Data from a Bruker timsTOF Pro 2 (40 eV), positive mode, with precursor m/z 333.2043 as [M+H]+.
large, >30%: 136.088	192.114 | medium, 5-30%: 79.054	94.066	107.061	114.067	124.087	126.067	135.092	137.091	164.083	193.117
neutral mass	332.1961
formula	C16H24N6O2
smiles	Cc1cc(C)nc(NCC2CC(c3nn(C)c(=O)n3C)CC2O)n1
